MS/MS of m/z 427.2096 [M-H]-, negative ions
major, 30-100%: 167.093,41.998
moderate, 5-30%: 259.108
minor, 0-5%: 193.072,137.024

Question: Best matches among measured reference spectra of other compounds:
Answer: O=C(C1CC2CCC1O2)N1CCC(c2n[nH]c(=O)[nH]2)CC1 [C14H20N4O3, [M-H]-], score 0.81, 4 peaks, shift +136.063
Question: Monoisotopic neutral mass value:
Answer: 428.2172
Question: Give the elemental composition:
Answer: C21H28N6O4
Question: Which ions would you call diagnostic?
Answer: 41.998 = cyanate
Question: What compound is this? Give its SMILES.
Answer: CNC(=O)Cn1nc(NC(=O)NC(C)c2ccc(OCC(=O)NC3CC3)cc2)cc1C
Question: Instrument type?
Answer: Orbitrap ID-X
Question: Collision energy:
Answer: NCE 20%
